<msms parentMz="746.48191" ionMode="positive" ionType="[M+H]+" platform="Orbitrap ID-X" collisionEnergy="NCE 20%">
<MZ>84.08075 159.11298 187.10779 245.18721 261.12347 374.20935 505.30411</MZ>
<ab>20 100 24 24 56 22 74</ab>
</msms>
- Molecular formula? C38H63N7O8
- Major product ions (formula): 261.12347 C14H17N2O3+, 187.10779 C8H15N2O3+, 159.11298 C7H15N2O2+
- Which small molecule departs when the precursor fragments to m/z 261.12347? C24H47N5O5
- Library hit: Neuromedin N
- Can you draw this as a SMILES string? CCC(C)C(NC(=O)C(Cc1ccc(O)cc1)NC(=O)C1CCCN1C(=O)C(NC(=O)C(N)CCCCN)C(C)CC)C(=O)NC(CC(C)C)C(=O)O
